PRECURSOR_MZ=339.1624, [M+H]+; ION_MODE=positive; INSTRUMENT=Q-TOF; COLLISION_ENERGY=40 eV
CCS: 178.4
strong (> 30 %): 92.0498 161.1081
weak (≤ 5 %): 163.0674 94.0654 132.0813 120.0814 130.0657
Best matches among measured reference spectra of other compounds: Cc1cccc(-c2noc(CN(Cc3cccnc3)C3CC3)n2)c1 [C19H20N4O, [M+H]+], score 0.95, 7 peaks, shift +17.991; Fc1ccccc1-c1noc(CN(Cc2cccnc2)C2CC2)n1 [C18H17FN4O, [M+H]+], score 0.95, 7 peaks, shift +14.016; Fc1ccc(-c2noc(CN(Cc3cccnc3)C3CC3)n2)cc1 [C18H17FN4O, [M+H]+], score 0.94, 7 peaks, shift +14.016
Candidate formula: C19H19FN4O
Exercise: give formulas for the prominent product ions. 163.0674 C9H8FN2+; 132.0813 C9H10N+; 94.0654 C6H8N+; 92.0498 C6H6N+
Identify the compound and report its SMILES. Cc1cc(-c2noc(CN(Cc3cccnc3)C3CC3)n2)ccc1F
